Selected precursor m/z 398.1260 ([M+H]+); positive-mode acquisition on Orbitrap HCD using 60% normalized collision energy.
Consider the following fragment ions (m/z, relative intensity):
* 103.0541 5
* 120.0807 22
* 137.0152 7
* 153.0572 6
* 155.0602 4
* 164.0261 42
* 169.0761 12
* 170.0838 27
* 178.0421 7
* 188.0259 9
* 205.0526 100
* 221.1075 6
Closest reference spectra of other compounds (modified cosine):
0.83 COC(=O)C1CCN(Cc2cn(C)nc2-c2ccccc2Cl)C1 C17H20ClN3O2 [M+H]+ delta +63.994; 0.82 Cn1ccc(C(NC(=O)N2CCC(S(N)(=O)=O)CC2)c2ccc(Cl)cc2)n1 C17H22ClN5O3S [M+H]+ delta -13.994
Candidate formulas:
C17H24ClF3NO2P (+0.5 ppm), C11H18ClF2N9O3 (-0.5 ppm), C21H20ClN3O3 (-1.5 ppm), C10H22ClF2N5O7 (+2.9 ppm), C11H21Cl2F4N7 (+3.9 ppm); 74 CHNOPSFCl formulas within 5 ppm
Chemical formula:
C21H20ClN3O3
Formula, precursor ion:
C21H21ClN3O3+
Which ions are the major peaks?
205.0526 C11H10ClN2+; 170.0838 C11H10N2+; 120.0807 C8H10N+
Predicted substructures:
carboxylic acid, amide, benzene ring, pyrazole, aryl chloride
Annotation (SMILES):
Cc1[nH]nc(-c2ccc(Cl)cc2)c1CC(=O)NC(Cc1ccccc1)C(=O)O
